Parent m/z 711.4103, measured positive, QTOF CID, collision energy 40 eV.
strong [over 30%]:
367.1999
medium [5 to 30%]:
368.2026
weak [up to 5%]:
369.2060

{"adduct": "[2M+Na]+", "neutral_mass": "344.2100", "formula": "C20H28N2O3", "precursor_ion": "C40H56N4NaO6+"}
